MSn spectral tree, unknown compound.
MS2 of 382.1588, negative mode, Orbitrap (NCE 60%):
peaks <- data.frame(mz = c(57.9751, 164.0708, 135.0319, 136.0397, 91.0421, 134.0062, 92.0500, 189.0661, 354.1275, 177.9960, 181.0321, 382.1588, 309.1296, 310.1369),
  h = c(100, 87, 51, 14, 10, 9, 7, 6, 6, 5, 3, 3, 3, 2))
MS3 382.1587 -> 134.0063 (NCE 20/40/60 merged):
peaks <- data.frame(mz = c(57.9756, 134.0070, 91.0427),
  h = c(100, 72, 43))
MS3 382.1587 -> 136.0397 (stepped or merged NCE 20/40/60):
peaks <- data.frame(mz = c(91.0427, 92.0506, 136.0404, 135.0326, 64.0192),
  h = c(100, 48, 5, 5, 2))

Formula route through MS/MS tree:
C21H24N3O2S- -(C14H20N2O2)-> C7H4NS-
C21H24N3O2S- -(C14H18N2S)-> C7H6NO2-
Q: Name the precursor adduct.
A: [M-H]-
Q: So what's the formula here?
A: C21H25N3O2S
Q: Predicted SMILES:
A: CCOC(=O)c1ccc(NC(=S)N2CCN(Cc3ccccc3)CC2)cc1
